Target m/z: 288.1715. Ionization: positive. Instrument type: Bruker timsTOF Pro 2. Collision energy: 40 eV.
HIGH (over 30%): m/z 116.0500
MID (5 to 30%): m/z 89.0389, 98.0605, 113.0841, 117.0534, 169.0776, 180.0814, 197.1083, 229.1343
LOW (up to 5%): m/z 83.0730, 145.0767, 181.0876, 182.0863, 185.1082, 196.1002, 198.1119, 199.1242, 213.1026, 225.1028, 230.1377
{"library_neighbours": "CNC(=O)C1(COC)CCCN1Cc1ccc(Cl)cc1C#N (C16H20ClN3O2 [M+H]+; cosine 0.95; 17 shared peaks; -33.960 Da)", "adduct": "[M+H]+", "formula": "C16H21N3O2", "fragments": "229.1343 C14H17N2O+, 197.1083 C13H13N2+, 116.0500 C8H6N+", "name": "1-[(2-cyanophenyl)methyl]-2-(methoxymethyl)-N-methylpyrrolidine-2-carboxamide", "smiles": "CNC(=O)C1(COC)CCCN1Cc1ccccc1C#N"}
